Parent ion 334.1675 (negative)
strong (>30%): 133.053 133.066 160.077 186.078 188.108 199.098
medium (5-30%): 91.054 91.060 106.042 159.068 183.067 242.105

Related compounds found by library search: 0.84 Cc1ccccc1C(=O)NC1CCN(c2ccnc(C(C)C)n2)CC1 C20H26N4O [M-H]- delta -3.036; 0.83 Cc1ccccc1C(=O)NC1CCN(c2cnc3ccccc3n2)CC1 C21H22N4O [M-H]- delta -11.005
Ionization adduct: [M-H]-
So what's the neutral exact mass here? 335.1746
Composition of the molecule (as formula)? C19H21N5O
What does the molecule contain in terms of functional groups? amide, nitrile, benzene ring, piperidine, pyrimidine
Structure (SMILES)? Cc1cc(C#N)nc(N2CCC(NC(=O)c3ccccc3C)CC2)n1
Instrument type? Bruker timsTOF Pro 2
Energy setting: 40 eV
CCS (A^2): 192.1
